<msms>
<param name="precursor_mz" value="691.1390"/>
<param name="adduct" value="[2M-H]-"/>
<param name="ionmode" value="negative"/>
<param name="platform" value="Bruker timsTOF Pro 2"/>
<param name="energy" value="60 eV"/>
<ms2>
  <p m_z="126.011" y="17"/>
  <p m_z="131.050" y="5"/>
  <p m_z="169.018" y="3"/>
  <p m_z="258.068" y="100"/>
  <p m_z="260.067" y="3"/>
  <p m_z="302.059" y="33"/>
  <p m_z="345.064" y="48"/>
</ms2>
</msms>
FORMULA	C17H15ClN2O4
PRECURSOR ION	C34H29Cl2N4O8-
GROUPS	carboxylic acid; amide; benzene ring; aryl chloride
SMILES	c1(Cl)ccc(NC(=O)CCc2ccc(C(=O)O)cc2)cc1C(N)=O
